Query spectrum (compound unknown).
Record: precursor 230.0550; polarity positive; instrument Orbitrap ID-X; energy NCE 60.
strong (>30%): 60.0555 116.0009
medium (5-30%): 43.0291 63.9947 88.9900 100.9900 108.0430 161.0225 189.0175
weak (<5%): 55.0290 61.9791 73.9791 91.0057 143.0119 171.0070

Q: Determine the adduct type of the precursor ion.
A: [M+H]+
Q: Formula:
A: C6H8ClN7O
Q: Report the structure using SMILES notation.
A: c1(N)nc(N)c(Cl)nc1C(=O)N=C(N)N
Q: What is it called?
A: Amiloride
